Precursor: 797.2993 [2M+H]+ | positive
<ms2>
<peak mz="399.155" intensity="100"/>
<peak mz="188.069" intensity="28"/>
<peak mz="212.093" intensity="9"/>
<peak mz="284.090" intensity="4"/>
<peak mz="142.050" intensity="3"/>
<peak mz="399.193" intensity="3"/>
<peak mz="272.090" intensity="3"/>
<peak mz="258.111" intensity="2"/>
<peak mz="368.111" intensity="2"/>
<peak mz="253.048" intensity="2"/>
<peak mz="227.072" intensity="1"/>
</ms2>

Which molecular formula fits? C19H21F3N2O4. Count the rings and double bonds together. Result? 9. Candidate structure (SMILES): CN1C(=O)CCC(C(=O)N2CCC(C(=O)O)C2)C1c1ccc(C(F)(F)F)cc1. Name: 1-{1-methyl-6-oxo-2-[4-(trifluoromethyl)phenyl]piperidine-3-carbonyl}pyrrolidine-3-carboxylic acid. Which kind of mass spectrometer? Bruker timsTOF Pro 2. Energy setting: 20/40/60 eV combined. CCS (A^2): 281.8.
